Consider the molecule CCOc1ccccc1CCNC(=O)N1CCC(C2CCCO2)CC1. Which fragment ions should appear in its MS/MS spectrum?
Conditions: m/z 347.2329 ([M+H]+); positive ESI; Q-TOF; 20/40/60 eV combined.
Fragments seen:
   m/z (Th)  norm. int.
=======================
    71.0494           7
    79.0544           4
    91.0550           4
    93.0705           5
    95.0862           4
    96.0821           6
   121.0655          12
   138.1288          36
   149.0970           4
   156.1393         100
   182.1184          33
   192.1026           5
   347.2335          55
